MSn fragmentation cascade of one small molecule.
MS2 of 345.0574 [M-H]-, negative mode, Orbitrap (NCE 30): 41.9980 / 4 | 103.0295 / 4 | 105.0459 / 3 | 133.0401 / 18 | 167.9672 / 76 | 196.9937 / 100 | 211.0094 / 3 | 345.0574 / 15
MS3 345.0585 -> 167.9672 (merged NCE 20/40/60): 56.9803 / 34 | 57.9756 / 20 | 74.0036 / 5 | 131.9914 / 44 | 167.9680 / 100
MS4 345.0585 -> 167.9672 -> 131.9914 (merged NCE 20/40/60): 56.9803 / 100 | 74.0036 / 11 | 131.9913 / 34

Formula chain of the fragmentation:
C16H14ClN4OS- -(C9H11N3O)-> C7H3ClNS- -(ClH)-> C7H2NS-
State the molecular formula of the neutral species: C16H15ClN4OS. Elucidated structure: CN(CC(=O)NCc1ccncc1)c1nc2c(Cl)cccc2s1.
